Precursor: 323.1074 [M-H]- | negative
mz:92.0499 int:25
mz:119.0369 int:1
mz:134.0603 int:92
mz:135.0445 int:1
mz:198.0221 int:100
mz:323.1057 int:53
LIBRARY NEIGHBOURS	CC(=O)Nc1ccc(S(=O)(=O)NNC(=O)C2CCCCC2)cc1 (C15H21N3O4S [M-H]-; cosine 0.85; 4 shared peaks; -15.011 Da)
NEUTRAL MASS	324.1144
FORMULA	C15H20N2O4S
FRAGMENTS	198.0221 C8H8NO3S-
CLASS	Carbonyl compounds
GROUPS	ketone; sulfonamide; urea; benzene ring
SMILES	CC(=O)c1ccc(S(=O)(=O)NC(=O)NC2CCCCC2)cc1
NAME	acetohexamide
INSTRUMENT	Orbitrap ID-X
COLLISION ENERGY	merged NCE 20/30/60
